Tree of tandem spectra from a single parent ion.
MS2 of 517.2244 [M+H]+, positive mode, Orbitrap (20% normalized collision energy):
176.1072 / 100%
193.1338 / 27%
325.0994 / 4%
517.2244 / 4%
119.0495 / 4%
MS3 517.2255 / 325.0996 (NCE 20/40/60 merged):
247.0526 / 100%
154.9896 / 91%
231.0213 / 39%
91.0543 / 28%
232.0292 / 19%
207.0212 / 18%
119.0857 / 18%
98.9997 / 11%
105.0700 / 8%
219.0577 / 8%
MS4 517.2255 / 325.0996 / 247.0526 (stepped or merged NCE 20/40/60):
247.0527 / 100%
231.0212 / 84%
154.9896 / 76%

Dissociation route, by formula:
C31H34ClN2O3+, minus C11H16N2O gives C20H18ClO2+, minus C6H6 gives C14H12ClO2+
- Empirical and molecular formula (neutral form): C31H33ClN2O3
- Structure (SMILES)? Cc1ccc(C(=O)N(CCCN)C(c2oc3cc(Cl)ccc3c(=O)c2Cc2ccccc2)C(C)C)cc1
